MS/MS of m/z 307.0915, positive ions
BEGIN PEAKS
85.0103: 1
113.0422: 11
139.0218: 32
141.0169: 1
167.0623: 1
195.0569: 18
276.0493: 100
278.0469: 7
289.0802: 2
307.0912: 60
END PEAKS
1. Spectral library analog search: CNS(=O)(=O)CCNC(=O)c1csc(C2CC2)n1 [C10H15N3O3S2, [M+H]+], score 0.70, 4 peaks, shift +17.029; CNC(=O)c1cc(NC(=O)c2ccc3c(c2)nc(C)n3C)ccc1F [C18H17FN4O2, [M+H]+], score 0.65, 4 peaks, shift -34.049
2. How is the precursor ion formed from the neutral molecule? [M+H]+
3. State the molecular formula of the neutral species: C15H15FN2O2S
4. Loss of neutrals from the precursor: CH5N (methylamine) to 276.0493
5. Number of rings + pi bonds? 9
6. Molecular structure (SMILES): CCc1ccsc1C(=O)Nc1ccc(F)c(C(=O)NC)c1
7. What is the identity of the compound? 3-ethyl-N-[4-fluoro-3-(methylcarbamoyl)phenyl]thiophene-2-carboxamide
8. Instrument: Bruker timsTOF Pro 2
9. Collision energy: 20 eV
10. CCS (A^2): 173.4
